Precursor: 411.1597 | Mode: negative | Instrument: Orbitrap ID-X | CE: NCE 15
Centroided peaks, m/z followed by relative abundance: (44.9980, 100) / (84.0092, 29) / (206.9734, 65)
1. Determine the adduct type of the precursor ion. [M+Cl]-
2. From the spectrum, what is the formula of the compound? C22H24N4O2
3. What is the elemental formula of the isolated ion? C22H24ClN4O2-
4. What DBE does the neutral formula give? 13
5. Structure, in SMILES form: N#Cc1ccc(OC2CCN(C(=O)NC(c3ccccc3)C3CCC3)C2)nc1
